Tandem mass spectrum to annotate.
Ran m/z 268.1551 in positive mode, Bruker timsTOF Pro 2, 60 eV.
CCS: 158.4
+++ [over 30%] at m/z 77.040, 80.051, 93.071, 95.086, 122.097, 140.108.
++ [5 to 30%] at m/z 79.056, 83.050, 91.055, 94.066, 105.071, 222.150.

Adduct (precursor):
[M+H]+
Chemical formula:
C14H21NO4
Library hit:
6-{10-oxa-4-azatricyclo[5.2.1.0,2,6]decan-4-yl}-6-oxohexanoic acid
Inferred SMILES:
O=C(O)CCCCC(=O)N1CC2C3CCC(O3)C2C1
